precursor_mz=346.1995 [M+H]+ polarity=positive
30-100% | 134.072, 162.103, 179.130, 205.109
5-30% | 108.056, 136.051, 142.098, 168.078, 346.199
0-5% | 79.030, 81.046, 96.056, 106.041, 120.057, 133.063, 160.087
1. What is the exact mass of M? 345.1913
2. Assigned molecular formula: C16H23N7O2
3. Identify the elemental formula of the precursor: C16H24N7O2+
4. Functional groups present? methoxy, urea, piperidine, pyrazole, pyrimidine
5. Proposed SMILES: COCCn1cc(NC(=O)NC2CCCN(c3ncccn3)C2)cn1
6. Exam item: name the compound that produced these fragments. 3-[1-(2-methoxyethyl)-1H-pyrazol-4-yl]-1-[1-(pyrimidin-2-yl)piperidin-3-yl]urea
7. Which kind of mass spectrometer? Bruker timsTOF Pro 2
8. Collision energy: stepped 20/40/60 eV
9. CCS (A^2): 181.9
